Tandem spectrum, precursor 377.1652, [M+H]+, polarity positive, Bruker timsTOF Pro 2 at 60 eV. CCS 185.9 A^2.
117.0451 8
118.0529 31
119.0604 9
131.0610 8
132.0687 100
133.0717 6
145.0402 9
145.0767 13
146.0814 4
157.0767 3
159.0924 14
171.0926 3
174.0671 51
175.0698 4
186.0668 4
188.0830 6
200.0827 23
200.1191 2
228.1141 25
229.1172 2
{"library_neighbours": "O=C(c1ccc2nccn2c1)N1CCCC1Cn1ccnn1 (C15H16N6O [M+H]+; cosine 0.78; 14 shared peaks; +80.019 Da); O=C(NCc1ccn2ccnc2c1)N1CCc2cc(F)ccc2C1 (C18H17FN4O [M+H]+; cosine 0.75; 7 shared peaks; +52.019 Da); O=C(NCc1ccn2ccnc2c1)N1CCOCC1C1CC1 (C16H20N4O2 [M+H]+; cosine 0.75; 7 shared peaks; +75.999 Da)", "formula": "C18H24N4O3S", "groups": "amide, sulfonamide, pyridine, piperidine, imidazole", "smiles": "O=C(c1cccc2nccn12)N1CCCC(S(=O)(=O)NC2CCCC2)C1"}
